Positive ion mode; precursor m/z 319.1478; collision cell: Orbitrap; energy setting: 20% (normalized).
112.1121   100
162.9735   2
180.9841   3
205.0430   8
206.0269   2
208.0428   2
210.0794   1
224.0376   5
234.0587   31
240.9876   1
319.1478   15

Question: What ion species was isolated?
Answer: [M+H]+
Question: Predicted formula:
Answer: C17H22N2O2S
Question: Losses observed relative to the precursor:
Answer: C5H11N (piperidine) to 234.0587
Question: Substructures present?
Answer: sulfone, tertiary amine, benzene ring, pyridine, piperidine
Question: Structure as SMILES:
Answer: CC(CS(=O)(=O)c1cccc2cccnc12)N1CCCCC1
